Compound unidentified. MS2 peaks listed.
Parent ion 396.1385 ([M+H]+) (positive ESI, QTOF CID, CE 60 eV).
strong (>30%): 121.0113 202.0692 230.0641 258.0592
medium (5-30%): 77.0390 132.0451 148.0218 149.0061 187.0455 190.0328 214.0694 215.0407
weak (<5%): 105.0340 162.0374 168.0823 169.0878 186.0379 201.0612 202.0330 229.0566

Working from [M+H]+: M = 396.1385 - 1.0073 = 395.1312 Da.
138 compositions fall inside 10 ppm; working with C21H21N3O3S (+2.2 ppm; RDBE 13).
Fragment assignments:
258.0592 C14H12NO2S+, loss of C7H10N2O
230.0641 C13H12NOS+, loss of C8H10N2O2
202.0692 C12H12NS+, loss of C9H10N2O3
148.0218 C8H6NS+, loss of C13H16N2O3
121.0113 C7H5S+, loss of C14H17N3O3
Which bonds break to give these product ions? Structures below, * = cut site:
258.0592 *C(=O)c1cc(-c2csc(C(*)(C)CC)n2)ccc1O
230.0641 *c1cc(-c2csc(C(*)(C)CC)n2)ccc1O
Conclusion: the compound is CCC(C)(NC(=O)c1ccccc1)c1nc(-c2ccc(O)c(C(N)=O)c2)cs1, formula C21H21N3O3S.
